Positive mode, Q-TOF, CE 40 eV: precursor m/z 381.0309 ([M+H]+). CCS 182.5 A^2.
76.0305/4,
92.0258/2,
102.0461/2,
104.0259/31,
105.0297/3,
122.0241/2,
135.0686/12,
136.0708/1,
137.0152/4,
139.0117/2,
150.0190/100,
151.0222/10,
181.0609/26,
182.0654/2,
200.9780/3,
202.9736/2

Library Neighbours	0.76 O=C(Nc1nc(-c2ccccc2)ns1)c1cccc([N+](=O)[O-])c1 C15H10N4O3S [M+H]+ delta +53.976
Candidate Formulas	C16H13ClN2O5S (+0.7 ppm), C19H10Cl2N4O (+1.2 ppm), C19H9ClF4O2 (+2.4 ppm), C18H9FN4OS2 (+9.1 ppm); 204 CHNOPSFCl formulas within 10 ppm
Formula	C16H13ClN2O5S
Name	N-(5-chloro-1,1-dioxo-2,3-dihydro-1lambda6-benzothiophen-3-yl)-N-methyl-3-nitrobenzamide
Smiles	CN(C(=O)c1cccc([N+](=O)[O-])c1)C1CS(=O)(=O)c2ccc(Cl)cc21
